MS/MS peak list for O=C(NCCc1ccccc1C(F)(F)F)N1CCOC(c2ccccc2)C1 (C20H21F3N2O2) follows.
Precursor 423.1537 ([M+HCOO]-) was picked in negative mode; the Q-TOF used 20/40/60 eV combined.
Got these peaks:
119.051 62 C8H7O-
119.058 57
132.081 131 C9H10N-
159.043 999 C8H6F3-
162.092 56 C10H12NO-
377.150 518 C20H20F3N2O2-
